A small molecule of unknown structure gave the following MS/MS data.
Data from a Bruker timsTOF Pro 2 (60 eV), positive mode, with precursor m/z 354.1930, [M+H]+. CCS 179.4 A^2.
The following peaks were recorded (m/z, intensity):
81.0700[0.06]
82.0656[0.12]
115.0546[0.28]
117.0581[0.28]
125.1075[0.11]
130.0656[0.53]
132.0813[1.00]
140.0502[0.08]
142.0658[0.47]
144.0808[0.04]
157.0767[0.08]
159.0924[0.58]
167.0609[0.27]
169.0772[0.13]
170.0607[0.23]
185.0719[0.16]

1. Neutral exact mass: 353.1852
2. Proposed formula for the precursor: C19H24N5O2+
3. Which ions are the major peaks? 159.0924 C10H11N2+, 132.0813 C9H10N+, 130.0656 C9H8N+
4. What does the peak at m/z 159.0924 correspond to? C10H11N2+
5. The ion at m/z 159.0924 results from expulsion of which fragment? C9H13N3O2
6. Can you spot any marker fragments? 159.0924 = tryptophan immonium; 130.0656 = indolylmethyl (quinolinium)
7. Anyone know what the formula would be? C19H23N5O2
8. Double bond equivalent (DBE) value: 11
9. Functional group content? amide; nitrile; urea; benzene ring; indole; piperidine
10. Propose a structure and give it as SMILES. N#CCC1CCN(C(=O)C(Cc2c[nH]c3ccccc23)NC(N)=O)CC1
